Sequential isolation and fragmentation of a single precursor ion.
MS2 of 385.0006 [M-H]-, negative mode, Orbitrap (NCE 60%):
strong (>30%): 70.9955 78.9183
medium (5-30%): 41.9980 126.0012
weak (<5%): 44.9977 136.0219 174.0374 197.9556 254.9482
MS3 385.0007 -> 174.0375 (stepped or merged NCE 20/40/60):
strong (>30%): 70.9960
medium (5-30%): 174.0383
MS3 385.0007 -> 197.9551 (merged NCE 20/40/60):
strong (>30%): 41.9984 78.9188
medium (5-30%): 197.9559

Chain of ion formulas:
C18H14BrN2OS- -(C8H6BrNO)-> C10H8NS-
C18H14BrN2OS- -(C11H9NS)-> C7H5BrNO-
{"formula": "C18H15BrN2OS", "smiles": "Cc1nc(-c2ccccc2)sc1CNC(=O)c1cccc(Br)c1"}
